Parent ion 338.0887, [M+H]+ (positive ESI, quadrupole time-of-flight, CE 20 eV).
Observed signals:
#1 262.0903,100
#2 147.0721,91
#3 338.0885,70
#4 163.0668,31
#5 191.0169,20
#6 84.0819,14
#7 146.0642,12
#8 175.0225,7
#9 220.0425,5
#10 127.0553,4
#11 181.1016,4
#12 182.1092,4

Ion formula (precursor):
C16H20NO3S2+
Chemical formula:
C16H19NO3S2
Which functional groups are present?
sulfonamide, benzene ring
Identified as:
2,2-dimethyl-4-(naphthalene-2-sulfonyl)-1lambda4-thiomorpholin-1-one
SMILES:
O=S(=O)(c1ccc2ccccc2c1)N1CCS(=O)C(C)(C)C1
